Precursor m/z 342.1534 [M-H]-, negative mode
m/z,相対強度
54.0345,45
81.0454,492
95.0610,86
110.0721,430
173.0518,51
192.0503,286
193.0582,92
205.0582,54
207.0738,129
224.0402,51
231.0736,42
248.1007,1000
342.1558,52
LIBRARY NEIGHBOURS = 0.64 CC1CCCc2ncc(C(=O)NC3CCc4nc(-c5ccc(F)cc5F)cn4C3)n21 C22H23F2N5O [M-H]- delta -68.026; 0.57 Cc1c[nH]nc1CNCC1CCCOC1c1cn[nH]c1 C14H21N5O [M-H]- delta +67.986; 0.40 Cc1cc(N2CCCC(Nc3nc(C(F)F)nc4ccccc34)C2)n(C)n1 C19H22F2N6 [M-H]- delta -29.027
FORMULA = C18H19F2N5
FRAGMENTS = 248.1007 C13H12F2N3-; 207.0738 C11H9F2N2-; 205.0582 C11H7F2N2-; 193.0582 C10H7F2N2-; 192.0503 C10H6F2N2-; 110.0721 C5H8N3-; 95.0610 C5H7N2-; 81.0454 C4H5N2-
SMILES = Cc1cn[nH]c1CNC1CCc2nc(-c3ccc(F)cc3F)cn2C1
INSTRUMENT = Orbitrap ID-X
COLLISION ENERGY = 45% (normalized)
